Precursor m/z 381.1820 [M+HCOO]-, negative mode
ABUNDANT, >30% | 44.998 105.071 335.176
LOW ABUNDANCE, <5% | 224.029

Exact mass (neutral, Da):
336.1838
Neutral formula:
C21H24N2O2
Calculated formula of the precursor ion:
C22H25N2O4-
Propose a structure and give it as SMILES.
Cc1cccc(CC(=O)Nc2ccc(C)c(N3CCCCC3=O)c2)c1
Which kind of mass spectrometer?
Orbitrap ID-X, MSn scans merged into one pseudo-MS2
Collision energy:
merged NCE 15/20/40/60
